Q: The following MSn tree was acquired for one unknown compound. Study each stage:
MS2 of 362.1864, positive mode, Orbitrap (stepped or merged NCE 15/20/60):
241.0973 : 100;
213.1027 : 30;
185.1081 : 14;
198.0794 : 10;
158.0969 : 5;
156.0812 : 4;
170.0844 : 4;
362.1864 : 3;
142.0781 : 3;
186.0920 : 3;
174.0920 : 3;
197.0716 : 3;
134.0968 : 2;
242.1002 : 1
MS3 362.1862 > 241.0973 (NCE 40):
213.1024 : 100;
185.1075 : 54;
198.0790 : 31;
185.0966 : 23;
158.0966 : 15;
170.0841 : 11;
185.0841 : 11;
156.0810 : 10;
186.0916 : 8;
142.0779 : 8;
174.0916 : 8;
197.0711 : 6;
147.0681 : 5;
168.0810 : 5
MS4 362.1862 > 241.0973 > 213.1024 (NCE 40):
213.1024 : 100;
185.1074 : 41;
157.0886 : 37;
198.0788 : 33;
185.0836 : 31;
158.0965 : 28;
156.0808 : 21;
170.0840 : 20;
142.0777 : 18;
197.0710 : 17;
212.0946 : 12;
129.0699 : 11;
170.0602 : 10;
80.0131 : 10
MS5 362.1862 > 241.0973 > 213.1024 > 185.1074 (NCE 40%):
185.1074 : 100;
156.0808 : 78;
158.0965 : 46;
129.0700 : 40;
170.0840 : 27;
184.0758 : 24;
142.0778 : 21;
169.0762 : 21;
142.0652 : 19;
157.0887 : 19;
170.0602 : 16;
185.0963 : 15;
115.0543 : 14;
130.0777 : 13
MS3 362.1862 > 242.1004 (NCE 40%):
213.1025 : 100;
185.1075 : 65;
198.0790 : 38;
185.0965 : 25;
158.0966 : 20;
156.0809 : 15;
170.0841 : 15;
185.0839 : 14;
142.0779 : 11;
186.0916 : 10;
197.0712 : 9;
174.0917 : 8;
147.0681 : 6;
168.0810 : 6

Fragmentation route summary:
C22H24N3O2+ -(C8H11N)-> C14H13N2O2+ -(CO)-> C13H13N2O+ -(CO)-> C12H13N2+
ADDUCT	[M+H]+
FORMULA	C22H23N3O2
SMILES	c1(C)cc(-c2ccc(=O)n(CC(=O)N(CC)c3ccccc3)n2)ccc1C
